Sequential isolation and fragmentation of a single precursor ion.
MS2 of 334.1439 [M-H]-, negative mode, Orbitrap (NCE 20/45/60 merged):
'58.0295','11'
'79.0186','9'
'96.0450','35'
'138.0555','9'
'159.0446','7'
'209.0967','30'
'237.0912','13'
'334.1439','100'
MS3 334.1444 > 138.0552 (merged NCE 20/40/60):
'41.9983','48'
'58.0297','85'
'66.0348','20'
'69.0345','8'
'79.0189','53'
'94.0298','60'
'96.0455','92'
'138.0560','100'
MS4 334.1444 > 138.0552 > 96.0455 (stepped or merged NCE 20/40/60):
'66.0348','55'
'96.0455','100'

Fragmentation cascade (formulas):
C21H20NO3- -(C14H12O)-> C7H8NO2- -(C2H2O)-> C5H6NO-
Formula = C21H21NO3
Smiles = Cc1ccc(O)c(C(CC(=O)NCc2ccco2)c2ccccc2)c1
